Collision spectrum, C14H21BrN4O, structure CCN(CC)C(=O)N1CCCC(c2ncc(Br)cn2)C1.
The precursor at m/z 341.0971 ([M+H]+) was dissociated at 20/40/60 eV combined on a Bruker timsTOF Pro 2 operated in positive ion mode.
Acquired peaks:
strong (>30%): 268.008 [C10H11BrN3O+]
medium (5-30%): 341.098 [C14H22BrN4O+] 225.003 [C9H10BrN2+] 222.987 [C9H8BrN2+] 209.980 [C8H7BrN2+] 208.972 [C8H6BrN2+] 196.972 [C7H6BrN2+] 100.077 [C5H10NO+]
CCS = 168.4
